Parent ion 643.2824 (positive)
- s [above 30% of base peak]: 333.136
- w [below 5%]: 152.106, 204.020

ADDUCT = [2M+Na]+
NEUTRAL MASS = 310.1463
FORMULA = C14H22N4O2S
FRAGMENTS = 204.020 C7H7N3NaOS+
NAME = N-[(5-cyclopropyl-1,3,4-thiadiazol-2-yl)methyl]-3-methoxy-3-methylpiperidine-1-carboxamide
SMILES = COC1(C)CCCN(C(=O)NCc2nnc(C3CC3)s2)C1
INSTRUMENT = Bruker timsTOF Pro 2
COLLISION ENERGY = 20/40/60 eV combined
CCS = 246.2
